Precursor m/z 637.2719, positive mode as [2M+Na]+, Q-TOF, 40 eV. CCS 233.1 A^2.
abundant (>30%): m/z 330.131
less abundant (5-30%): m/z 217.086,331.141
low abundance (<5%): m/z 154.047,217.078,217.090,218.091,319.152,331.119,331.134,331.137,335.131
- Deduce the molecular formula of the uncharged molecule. C16H21NO5
- What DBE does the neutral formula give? 7
- Structural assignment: Cc1cccc(OCCC(=O)N2CCOCC2C(=O)O)c1C
